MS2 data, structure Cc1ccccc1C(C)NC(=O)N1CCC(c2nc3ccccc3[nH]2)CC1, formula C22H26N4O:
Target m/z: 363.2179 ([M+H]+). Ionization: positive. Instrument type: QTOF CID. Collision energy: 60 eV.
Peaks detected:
Big peaks (> 30 %): m/z 91.055 [C7H7+],117.070 [C9H9+],119.086 [C9H11+],157.076 [C10H9N2+],158.084 [C10H10N2+],169.076 [C11H9N2+],185.108 [C12H13N2+],228.114 [C13H14N3O+]
